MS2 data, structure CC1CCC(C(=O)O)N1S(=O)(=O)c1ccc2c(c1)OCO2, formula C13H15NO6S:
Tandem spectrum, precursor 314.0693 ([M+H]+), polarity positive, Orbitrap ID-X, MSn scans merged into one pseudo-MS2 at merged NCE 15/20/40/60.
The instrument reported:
    (51.0229,0.10) "C4H3+"
    (65.0385,0.83) "C5H5+"
    (79.0178,0.10) "C5H3O+"
    (84.0808,0.09) "C5H10N+"
    (109.0285,0.09) "C6H5O2+"
    (121.0284,0.97) "C7H5O2+"
    (137.0234,0.36)
    (139.0393,0.17)
    (184.9904,1.00) "C7H5O4S+"
    (268.0639,0.68) "C12H14NO4S+"
    (314.0699,0.07) "C13H16NO6S+"
